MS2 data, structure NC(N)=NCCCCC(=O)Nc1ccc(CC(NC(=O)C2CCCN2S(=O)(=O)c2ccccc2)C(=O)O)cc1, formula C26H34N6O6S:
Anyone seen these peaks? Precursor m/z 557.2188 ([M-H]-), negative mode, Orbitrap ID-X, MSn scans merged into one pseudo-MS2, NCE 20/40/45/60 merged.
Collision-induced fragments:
m=63.9622;h=0.38 | m=93.0343;h=0.05 | m=106.0658;h=0.05 | m=118.0660;h=0.23 | m=141.0013;h=0.85 | m=162.0557;h=0.15 | m=182.0277;h=0.25 | m=205.1339;h=0.05 | m=230.1291;h=0.09 | m=329.1969;h=0.09 | m=415.2078;h=0.06 | m=557.2164;h=1.00
